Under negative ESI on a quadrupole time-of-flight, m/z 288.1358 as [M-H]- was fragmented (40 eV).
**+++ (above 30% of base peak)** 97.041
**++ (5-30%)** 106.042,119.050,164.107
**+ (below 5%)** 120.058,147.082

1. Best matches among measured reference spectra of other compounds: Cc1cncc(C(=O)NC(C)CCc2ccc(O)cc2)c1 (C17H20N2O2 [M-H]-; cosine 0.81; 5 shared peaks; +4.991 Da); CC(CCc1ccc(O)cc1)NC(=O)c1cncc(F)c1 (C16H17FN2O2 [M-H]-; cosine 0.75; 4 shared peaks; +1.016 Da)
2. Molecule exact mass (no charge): 289.1426
3. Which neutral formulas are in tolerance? C15H19N3O3 (+1.5 ppm), C12H23ClF3NO (+3.6 ppm), C11H23F3NO2P (+4.2 ppm), C15H22ClF2N (+7.6 ppm); 19 CHNOPSFCl formulas within 10 ppm
4. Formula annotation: C15H19N3O3
5. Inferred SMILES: Cc1cc(NC(=O)NC(C)CCc2ccc(O)cc2)on1
6. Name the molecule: 1-[4-(4-hydroxyphenyl)butan-2-yl]-3-(3-methyl-1,2-oxazol-5-yl)urea
